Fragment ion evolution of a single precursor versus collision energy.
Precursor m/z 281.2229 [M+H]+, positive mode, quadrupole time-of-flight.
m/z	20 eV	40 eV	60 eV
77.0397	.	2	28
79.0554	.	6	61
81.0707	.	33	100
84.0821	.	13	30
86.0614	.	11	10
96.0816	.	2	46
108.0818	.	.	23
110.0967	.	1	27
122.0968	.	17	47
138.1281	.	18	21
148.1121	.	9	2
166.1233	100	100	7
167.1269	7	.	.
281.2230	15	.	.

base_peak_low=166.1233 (C10H16NO+); base_peak_high=81.0707 (C6H9+)
Interpreted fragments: 166.1233 C10H16NO+, 138.1281 C9H16N+, 122.0968 C8H12N+, 110.0967 C7H12N+, 108.0818 C7H10N+, 96.0816 C6H10N+, 86.0614 C4H8NO+, 84.0821 C5H10N+
Determine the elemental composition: C16H28N2O2
Translate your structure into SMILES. COC1CCN(C(=O)N2CCCC23CCCCC3)CC1
